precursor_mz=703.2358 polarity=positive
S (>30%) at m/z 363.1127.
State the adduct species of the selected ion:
[2M+Na]+
Provide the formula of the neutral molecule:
C19H17FN2O3
Instrument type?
Bruker timsTOF Pro 2
Energy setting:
stepped 20/40/60 eV
CCS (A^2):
255.2
